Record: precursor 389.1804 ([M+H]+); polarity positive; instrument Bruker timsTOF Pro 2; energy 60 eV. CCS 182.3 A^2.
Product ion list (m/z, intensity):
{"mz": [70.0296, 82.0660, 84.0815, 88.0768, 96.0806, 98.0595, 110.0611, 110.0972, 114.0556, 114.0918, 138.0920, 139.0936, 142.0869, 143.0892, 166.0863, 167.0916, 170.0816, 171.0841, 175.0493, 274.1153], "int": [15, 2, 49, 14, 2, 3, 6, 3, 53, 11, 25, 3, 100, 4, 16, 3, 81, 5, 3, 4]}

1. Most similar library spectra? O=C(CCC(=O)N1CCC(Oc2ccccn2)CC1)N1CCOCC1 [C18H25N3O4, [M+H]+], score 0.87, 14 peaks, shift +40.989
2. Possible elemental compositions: C12H29FN6O3S2 (+1.2 ppm), C17H23F3N4O3 (+2.3 ppm), C14H32N2O6S2 (+7.6 ppm); 102 CHNOPSFCl formulas within 10 ppm
3. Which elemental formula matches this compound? C17H23F3N4O3
4. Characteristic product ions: 84.0815 = tetrahydropyridinium (piperidine type)
5. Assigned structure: n1(C2CCCN(C(=O)CCC(=O)N3CCOCC3)C2)ccc(C(F)(F)F)n1
